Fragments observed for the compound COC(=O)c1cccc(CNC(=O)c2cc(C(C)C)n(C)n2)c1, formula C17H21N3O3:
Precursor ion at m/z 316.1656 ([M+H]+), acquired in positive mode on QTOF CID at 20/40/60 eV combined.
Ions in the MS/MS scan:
      m/z Abundance
-------------------
  91.0546        99
 108.0685        75
 119.0495       102
 136.0634        88
 149.0600       310
 151.0871       999
 273.1601        37
 284.1399       165
 316.1661        66
CCS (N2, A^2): 183.7
